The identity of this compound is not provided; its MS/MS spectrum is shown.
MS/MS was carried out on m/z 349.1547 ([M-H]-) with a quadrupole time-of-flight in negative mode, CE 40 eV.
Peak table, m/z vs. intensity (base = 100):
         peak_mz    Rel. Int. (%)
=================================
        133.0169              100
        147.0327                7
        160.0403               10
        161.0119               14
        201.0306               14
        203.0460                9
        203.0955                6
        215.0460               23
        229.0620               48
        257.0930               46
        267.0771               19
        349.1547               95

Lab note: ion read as [M-H]-, so M = 349.1547 + 1.0073 = 350.1620 Da.
53 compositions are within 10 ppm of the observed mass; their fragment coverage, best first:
C21H22N2O3 -3.0 ppm, 100%
C14H28ClN4O2P -5.3 ppm, 97%
C16H23ClN6O -0.6 ppm, 95%
Looks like C21H22N2O3 is the answer: fragments fit, -3.0 ppm, RDBE 12.
Working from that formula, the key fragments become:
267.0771 C15H11N2O3-, loss of C6H10
257.0930 C14H13N2O3-, loss of toluene (C7H8)
229.0620 C12H9N2O3-, loss of C9H12
215.0460 C11H7N2O3-, loss of C10H14
133.0169 C7H3NO2-, loss of C14H18NO
Formula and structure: C21H22N2O3; O=C(c1ccc2oc(=O)[nH]c2c1)N(Cc1ccccc1)C1CCCCC1
